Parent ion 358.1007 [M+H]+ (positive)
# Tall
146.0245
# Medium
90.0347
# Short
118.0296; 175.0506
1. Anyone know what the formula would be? C18H13F2N3O3
2. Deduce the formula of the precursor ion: C18H14F2N3O3+
3. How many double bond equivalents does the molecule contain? 13
4. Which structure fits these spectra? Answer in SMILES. O=C(Cn1c(=O)[nH]c2ccccc2c1=O)N1CCc2c(F)cc(F)cc21
5. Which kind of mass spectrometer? Bruker timsTOF Pro 2
6. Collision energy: 60 eV
7. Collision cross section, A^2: 177.0
